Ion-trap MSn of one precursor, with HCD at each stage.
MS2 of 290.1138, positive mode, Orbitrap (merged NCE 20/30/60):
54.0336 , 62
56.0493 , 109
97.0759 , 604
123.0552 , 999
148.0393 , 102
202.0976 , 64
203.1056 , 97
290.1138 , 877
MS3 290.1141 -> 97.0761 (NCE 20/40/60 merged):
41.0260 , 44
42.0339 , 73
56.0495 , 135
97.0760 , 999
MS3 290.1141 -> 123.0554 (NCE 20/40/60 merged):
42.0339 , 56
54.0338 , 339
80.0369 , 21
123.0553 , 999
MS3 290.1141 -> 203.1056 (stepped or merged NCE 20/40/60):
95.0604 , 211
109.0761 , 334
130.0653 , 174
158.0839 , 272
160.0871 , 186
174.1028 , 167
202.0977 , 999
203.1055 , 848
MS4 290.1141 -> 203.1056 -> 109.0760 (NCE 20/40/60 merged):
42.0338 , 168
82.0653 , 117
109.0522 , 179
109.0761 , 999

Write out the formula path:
C14H16N3O4+ -(C9H7NO4)-> C5H9N2+
C14H16N3O4+ -(C8H9NO3)-> C6H7N2O+
adduct: [M+H]+
formula: C14H15N3O4
smiles: Cc1cc(C(=O)Nc2cccc(OCC(=O)O)c2)n(C)n1
name: 2-[3-(1,3-dimethyl-1H-pyrazole-5-amido)phenoxy]acetic acid
